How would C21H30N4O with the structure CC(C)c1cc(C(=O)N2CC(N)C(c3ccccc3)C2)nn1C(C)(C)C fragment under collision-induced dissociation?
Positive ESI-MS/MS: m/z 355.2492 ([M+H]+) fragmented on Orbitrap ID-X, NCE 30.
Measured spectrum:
299.1869, 100
146.0964, 65
163.1230, 9
282.1602, 9
137.0707, 7
178.0976, 7
57.0698, 5
